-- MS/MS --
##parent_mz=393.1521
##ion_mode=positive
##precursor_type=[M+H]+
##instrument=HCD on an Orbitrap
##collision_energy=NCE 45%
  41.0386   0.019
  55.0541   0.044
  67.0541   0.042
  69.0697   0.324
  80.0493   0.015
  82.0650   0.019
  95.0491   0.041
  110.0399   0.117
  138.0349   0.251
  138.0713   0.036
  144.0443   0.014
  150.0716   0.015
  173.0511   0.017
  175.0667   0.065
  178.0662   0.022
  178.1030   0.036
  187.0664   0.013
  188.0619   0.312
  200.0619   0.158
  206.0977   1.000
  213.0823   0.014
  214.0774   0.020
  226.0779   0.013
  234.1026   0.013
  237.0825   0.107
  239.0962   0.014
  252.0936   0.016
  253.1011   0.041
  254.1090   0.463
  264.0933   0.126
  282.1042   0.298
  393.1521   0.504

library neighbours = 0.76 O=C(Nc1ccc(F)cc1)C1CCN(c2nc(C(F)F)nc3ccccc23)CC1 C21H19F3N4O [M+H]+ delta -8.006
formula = C22H18F2N4O
precursor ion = C22H19F2N4O+
fragments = 282.1042 C16H13FN3O+; 264.0933 C16H11FN3+; 254.1090 C15H13FN3+; 206.0977 C12H13FNO+; 200.0619 C11H7FN3+; 188.0619 C10H7FN3+; 138.0349 C7H5FNO+; 69.0697 C5H9+
groups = amide, nitrile, benzene ring, pyridine, piperidine, aryl fluoride
smiles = N#Cc1cnc2ccc(F)cc2c1N1CCC(C(=O)Nc2ccc(F)cc2)CC1
